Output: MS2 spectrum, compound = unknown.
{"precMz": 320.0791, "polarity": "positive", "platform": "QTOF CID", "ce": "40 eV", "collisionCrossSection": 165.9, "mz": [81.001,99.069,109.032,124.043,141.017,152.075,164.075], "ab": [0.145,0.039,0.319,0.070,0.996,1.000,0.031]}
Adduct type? [M+H]+
Elemental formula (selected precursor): C13H19FNO3S2+
What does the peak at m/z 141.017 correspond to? C7H6FS+
What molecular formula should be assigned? C13H18FNO3S2
Enter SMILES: CCS(=O)(=O)CCN(C)C(=O)CSc1ccc(F)cc1
